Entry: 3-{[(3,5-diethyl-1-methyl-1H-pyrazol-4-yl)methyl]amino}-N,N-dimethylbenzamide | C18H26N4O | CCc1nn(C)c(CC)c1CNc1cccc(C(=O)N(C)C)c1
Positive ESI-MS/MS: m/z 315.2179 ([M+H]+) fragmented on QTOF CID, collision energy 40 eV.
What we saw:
  x: 151.1238, height: 100.0, ion: C9H15N2+
  x: 123.0924, height: 8.2, ion: C7H11N2+
  x: 139.1238, height: 5.0, ion: C8H15N2+
  x: 136.0999, height: 3.0, ion: C8H12N2+
  x: 149.1080, height: 2.3, ion: C9H13N2+
Ion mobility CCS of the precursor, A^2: 172.5
